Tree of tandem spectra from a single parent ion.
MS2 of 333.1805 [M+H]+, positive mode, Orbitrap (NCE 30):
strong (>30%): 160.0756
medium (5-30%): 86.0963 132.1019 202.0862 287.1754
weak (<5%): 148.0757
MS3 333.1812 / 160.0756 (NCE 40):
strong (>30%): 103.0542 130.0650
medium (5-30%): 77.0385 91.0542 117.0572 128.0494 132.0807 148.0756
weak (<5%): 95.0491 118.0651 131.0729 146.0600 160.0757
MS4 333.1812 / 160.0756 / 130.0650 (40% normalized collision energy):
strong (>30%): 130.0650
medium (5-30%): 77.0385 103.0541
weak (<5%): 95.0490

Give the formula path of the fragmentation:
C18H25N2O4+, minus C8H15NO3 gives C10H10NO+, minus CH2O gives C9H8N+
1. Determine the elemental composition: C18H24N2O4
2. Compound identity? (2S)-2-))3-(7-Methoxy-1H-indol-1-YL)propanoyl(amino-4-methylpentanoic acid
3. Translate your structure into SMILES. COc1cccc2ccn(CCC(=O)NC(CC(C)C)C(=O)O)c12
